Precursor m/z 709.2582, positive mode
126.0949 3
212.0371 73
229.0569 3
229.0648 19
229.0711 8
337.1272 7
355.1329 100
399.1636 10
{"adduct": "[2M+H]+", "formula": "C16H22N2O5S", "precursor_ion": "C32H45N4O10S2+", "fragments": "212.0371 C9H10NO3S+", "smiles": "Cc1ccc(C(=O)NC2CCC(C(=O)O)CC2)cc1NS(C)(=O)=O", "instrument": "Bruker timsTOF Pro 2", "collision_energy": "40 eV", "ccs": "247.9"}
